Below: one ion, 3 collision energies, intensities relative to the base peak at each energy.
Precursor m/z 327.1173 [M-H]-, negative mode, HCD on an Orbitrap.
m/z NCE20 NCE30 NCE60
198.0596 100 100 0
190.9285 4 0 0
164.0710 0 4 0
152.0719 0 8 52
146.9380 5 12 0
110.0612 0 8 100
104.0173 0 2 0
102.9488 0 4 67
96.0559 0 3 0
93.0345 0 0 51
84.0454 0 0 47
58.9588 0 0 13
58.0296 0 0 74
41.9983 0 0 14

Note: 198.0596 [C9H12NO2S-] is the top peak at low CE, replaced by 110.0612 [C6H8NO-] once the energy is high.
Elemental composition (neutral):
C18H20N2O2S
What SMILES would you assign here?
Cc1ccc(CNC(=O)CCSCc2c[nH]c3ccccc23)o1
